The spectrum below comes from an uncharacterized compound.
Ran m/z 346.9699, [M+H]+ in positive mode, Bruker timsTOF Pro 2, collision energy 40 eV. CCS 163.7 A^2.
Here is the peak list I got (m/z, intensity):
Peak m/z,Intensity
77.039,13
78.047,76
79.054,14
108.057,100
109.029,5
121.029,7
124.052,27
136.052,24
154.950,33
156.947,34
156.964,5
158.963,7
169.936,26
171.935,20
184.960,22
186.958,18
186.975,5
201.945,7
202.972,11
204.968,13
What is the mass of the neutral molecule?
345.9623
What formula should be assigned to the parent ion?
C11H12BrN2O4S+
Note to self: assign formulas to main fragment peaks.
202.972 C7H8BrO2+, 186.975 C7H8BrO+, 184.960 C7H6BrO+, 169.936 C6H3BrO+, 154.950 C6H4Br+, 136.052 C8H8O2+, 108.057 C7H8O+, 77.039 C6H5+
Identify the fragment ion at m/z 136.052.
C8H8O2+
Identify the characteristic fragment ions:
77.039 = phenyl
Deduce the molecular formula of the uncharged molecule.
C11H11BrN2O4S
Report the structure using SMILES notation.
COc1cc(S(=O)(=O)n2cccn2)c(OC)cc1Br
